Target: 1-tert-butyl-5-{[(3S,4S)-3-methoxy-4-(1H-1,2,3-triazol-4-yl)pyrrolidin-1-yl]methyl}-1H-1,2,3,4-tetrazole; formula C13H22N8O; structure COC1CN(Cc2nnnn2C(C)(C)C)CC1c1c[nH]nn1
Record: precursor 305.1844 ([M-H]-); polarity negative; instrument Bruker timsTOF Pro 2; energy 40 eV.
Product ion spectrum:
97.077 (100) 120.056 (43) [C6H6N3-] 81.047 (39) [C4H5N2-] 179.094 (25) [C8H11N4O-] 167.093 (24) [C7H11N4O-] 92.052 (18) [C6H6N-] 145.052 (17) [C7H5N4-] 118.043 (12)
CCS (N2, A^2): 172.6
